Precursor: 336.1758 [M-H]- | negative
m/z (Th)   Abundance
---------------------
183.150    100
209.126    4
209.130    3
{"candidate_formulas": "C17H27N3O2S (+2.0 ppm), C14H25F6NO (-2.8 ppm), C15H32NO3PS (-2.9 ppm), C14H31N3O2S2 (-8.0 ppm); 30 CHNOPSFCl formulas within 10 ppm", "formula": "C17H27N3O2S", "precursor_ion": "C17H26N3O2S-", "fragments": "209.130 C11H17N2O2-; 183.150 C10H19N2O-", "name": "1-[2-(2-ethyl-1,3-thiazol-4-yl)acetamido]-N-propylcyclohexane-1-carboxamide", "smiles": "CCCNC(=O)C1(NC(=O)Cc2csc(CC)n2)CCCCC1", "instrument": "Bruker timsTOF Pro 2", "collision_energy": "40 eV", "ccs": "186.9"}
